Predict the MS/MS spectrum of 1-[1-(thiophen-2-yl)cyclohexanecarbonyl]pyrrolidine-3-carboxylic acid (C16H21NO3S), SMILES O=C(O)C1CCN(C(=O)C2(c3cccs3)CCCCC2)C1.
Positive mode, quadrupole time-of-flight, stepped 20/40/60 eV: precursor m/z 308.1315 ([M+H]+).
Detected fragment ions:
DOMINANT (> 30 %): m/z 165.074	97.011
INTERMEDIATE (5–30 %): m/z 308.132	81.070
MINOR (≤ 5 %): m/z 123.027	142.050	116.071
